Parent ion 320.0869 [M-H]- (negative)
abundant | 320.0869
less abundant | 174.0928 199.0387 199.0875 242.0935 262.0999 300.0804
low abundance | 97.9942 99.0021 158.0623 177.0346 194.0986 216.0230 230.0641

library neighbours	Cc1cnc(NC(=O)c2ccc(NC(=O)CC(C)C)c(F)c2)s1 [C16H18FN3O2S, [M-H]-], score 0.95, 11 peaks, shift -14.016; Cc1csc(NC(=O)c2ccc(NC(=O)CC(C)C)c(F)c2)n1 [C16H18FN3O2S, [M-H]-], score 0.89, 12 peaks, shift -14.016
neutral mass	321.0947
formula	C15H16FN3O2S
precursor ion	C15H15FN3O2S-
neutral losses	FH (hydrogen fluoride) to 300.0804
smiles	CC(C)CC(=O)Nc1ccc(C(=O)Nc2nccs2)cc1F
instrument	Bruker timsTOF Pro 2
collision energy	stepped 20/40/60 eV
ccs	180.2
